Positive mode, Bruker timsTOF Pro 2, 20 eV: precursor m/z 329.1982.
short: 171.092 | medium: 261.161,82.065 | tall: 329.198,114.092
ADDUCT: [M+H]+
NEUTRAL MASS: 328.1899
PRECURSOR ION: C18H25N4O2+
FRAGMENTS: 261.161 C15H21N2O2+; 114.092 C6H12NO+; 82.065 C5H8N+
FORMULA: C18H24N4O2
RDBE: 9
GROUPS: amide, methoxy, tertiary amine, benzene ring, pyrrolidine, pyrazole
NAME: (2S,4S)-4-methoxy-1-methyl-N-({4-[(1H-pyrazol-1-yl)methyl]phenyl}methyl)pyrrolidine-2-carboxamide
SMILES: COC1CC(C(=O)NCc2ccc(Cn3cccn3)cc2)N(C)C1
